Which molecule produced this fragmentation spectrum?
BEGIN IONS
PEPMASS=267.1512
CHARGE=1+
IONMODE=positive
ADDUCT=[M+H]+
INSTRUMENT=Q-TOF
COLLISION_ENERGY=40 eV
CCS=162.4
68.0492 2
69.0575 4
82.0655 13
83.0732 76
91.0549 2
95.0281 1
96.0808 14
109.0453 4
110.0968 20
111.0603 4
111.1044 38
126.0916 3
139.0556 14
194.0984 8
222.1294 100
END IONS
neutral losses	CH3NO (formamide (or NH3 + CO)) to 222.1294
formula	C14H19FN2O2
groups	amide, tertiary amine, benzene ring, piperidine, aryl fluoride
smiles	NC(=O)C1CCCCN1CCOc1cccc(F)c1
